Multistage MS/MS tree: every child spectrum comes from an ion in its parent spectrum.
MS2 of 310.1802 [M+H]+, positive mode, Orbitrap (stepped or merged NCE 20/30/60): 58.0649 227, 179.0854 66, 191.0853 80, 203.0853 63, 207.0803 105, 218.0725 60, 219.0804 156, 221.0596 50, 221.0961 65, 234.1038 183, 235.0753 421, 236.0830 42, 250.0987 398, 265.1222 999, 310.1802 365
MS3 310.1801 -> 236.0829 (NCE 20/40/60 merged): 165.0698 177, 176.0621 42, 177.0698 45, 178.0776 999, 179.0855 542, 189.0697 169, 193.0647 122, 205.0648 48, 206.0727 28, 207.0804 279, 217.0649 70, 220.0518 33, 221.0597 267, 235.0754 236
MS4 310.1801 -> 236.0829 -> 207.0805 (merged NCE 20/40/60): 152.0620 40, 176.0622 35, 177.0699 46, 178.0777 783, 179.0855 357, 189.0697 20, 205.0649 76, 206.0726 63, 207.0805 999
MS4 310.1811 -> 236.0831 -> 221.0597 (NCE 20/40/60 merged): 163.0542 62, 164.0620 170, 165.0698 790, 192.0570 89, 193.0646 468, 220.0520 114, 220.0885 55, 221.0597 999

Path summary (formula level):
C20H24NO2+ -(C4H12N)-> C16H12O2+ -(CHO)-> C15H11O+
C20H24NO2+ -(C4H12N)-> C16H12O2+ -(CH3)-> C15H9O2+
formula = C20H23NO2
name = Atherosperminine
smiles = c1cc2ccccc2c2c(OC)c(OC)cc(CCN(C)C)c12
reported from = Annona muricata, Fissistigma glaucescens, among others
